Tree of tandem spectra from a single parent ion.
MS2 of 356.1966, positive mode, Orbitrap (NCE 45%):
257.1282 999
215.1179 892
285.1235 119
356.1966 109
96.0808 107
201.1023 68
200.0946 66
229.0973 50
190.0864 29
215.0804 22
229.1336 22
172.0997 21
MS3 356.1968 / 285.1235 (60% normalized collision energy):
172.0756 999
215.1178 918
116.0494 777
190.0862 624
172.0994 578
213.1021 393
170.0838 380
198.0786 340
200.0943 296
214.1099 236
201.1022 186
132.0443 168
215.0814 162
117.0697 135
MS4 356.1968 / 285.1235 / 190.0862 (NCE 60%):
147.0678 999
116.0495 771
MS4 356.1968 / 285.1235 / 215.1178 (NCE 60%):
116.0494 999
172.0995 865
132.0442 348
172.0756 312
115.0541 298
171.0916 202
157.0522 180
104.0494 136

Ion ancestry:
C20H26N3O3+, minus C4H9N gives C16H17N2O3+, minus C3H2O2 gives C13H15N2O+
- Which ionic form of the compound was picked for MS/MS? [M+H]+
- Determine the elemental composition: C20H25N3O3
- Substance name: 7-methoxy-4-methyl-2-[2-(pyrrolidine-1-carbonyl)morpholin-4-yl]quinoline
- Structure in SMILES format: COc1ccc2c(C)cc(N3CCOC(C(=O)N4CCCC4)C3)nc2c1
